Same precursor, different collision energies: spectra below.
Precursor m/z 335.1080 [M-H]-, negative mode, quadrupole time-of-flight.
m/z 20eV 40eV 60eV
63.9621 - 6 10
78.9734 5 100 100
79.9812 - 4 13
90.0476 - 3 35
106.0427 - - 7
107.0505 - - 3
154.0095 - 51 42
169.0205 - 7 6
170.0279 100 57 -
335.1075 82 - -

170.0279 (C7H8NO2S-) dominates at low energy and 78.9734 (HNO2S-) at high energy.
FRAGMENTS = 170.0279 C7H8NO2S-; 154.0095 C7H6O2S-; 90.0476 C7H6-; 79.9812 H2NO2S-; 78.9734 HNO2S-
FORMULA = C16H20N2O4S
SMILES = Cc1oc(C)c(C(=O)NCCc2ccc(S(N)(=O)=O)cc2)c1C
